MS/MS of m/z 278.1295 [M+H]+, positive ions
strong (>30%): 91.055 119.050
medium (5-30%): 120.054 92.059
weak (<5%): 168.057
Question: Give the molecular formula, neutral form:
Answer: C17H15N3O
Question: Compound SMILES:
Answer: Cc1ccccc1C(=O)Nc1c[nH]nc1-c1ccccc1
Question: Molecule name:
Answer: 2-methyl-N-(3-phenyl-1H-pyrazol-4-yl)benzamide
Question: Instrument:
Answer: Bruker timsTOF Pro 2
Question: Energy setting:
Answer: 40 eV
Question: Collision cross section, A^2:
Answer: 172.2
